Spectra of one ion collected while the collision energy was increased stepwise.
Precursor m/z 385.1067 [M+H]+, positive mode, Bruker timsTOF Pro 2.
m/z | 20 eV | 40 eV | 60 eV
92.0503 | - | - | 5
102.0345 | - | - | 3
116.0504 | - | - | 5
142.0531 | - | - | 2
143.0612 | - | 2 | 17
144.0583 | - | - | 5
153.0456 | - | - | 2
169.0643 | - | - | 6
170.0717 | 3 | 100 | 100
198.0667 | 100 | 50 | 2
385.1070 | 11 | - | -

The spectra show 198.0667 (C11H8N3O+) as the strongest signal at low energy, with 170.0717 (C10H8N3+) taking its place at high energy.
- Peak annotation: 198.0667 C11H8N3O+, 170.0717 C10H8N3+
- Which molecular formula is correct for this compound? C19H17ClN4O3
- Resolved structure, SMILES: c1cnc(Nc2cccc(C(=O)Nc3cc(OC)c(Cl)cc3OC)c2)nc1
- Substance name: N-(4-chloro-2,5-dimethoxyphenyl)-3-[(pyrimidin-2-yl)amino]benzamide
